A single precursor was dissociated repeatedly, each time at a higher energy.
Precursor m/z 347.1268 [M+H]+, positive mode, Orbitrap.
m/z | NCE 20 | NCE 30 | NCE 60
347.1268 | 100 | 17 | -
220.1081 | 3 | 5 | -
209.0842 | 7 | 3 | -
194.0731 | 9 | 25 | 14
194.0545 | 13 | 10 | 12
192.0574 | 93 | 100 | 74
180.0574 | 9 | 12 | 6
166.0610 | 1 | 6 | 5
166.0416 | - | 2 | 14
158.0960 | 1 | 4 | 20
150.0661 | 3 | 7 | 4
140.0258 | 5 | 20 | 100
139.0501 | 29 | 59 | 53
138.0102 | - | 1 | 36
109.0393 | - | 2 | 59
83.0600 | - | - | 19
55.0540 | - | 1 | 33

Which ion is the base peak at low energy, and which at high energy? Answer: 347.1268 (C17H20ClN4O2+) and 140.0258 (C7H7ClN+), respectively.
Fragments	194.0731 C11H13ClN+, 192.0574 C11H11ClN+, 180.0574 C10H11ClN+, 166.0416 C9H9ClN+, 158.0960 C11H12N+, 140.0258 C7H7ClN+, 139.0501 C6H7N2O2+, 138.0102 C7H5ClN+
Formula	C17H19ClN4O2
Smiles	COc1nccc(C(=O)NCC2CCN(c3ccc(Cl)cc3)C2)n1
